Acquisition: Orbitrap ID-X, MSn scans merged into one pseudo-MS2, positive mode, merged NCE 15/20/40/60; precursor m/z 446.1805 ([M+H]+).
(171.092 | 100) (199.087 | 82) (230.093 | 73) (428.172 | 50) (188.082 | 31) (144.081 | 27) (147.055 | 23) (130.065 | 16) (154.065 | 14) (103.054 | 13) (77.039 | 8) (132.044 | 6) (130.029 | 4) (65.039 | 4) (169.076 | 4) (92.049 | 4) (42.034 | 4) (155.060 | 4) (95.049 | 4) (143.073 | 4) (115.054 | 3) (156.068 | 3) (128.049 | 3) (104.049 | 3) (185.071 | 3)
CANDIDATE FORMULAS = C19H23F4N5O3 (-1.1 ppm), C16H24FN7O7 (+2.5 ppm), C24H23N5O4 (-4.0 ppm); 88 CHNOPSFCl formulas within 5 ppm
FORMULA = C24H23N5O4
NEUTRAL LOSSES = H2O (water) to 428.172
DIAGNOSTIC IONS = 77.039 = phenyl
CLASS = Benzodiazines
NP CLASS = Alkaloids > Anthranilic acid alkaloids
SMILES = CC1NC2N(C1=O)c1ccccc1C2(O)CC1C(=O)NC(C)c2nc3ccccc3c(=O)n21
NAME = Fumiquinazoline a
MAIN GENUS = Aspergillus
